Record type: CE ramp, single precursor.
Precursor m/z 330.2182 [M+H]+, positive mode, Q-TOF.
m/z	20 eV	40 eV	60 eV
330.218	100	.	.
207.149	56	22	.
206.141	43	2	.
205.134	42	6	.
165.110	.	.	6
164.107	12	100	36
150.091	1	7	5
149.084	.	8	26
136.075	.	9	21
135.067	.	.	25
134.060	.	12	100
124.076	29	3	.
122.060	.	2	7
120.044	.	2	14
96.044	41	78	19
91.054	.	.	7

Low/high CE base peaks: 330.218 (C19H28N3O2+) / 134.060 (C8H8NO+).
- Neutral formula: C19H27N3O2
- Structure, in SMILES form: CCOc1ccccc1N1CCN(Cc2c(CC)noc2C)CC1
- Identity: 1-(2-ethoxyphenyl)-4-[(3-ethyl-5-methyl-1,2-oxazol-4-yl)methyl]piperazine
